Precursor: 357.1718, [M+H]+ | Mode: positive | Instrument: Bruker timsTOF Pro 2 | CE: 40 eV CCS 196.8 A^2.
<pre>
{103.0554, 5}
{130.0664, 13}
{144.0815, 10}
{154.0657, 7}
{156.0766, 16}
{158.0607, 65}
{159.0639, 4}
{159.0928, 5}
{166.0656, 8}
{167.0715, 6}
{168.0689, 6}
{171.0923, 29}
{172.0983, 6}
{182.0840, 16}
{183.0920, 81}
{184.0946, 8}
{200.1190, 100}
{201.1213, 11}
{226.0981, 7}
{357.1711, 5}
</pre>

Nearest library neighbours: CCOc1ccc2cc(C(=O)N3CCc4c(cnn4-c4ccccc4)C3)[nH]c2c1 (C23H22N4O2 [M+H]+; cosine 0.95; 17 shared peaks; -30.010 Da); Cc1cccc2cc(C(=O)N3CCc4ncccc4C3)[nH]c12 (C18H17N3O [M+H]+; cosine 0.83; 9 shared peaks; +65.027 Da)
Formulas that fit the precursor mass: C10H23F2N8O2P (-1.2 ppm), C22H20N4O (+2.3 ppm), C14H30ClN2O4P (+3.8 ppm), C12H26F2N6S2 (+4.7 ppm); 59 CHNOPSFCl formulas within 10 ppm
Top-ranked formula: C22H20N4O
Write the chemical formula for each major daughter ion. 200.1190 C12H14N3+; 183.0920 C12H11N2+; 182.0840 C12H10N2+; 171.0923 C11H11N2+; 166.0656 C12H8N+; 158.0607 C10H8NO+; 154.0657 C11H8N+; 130.0664 C9H8N+
Compound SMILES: Cc1ccc2cc(C(=O)N3CCc4c(cnn4-c4ccccc4)C3)[nH]c2c1
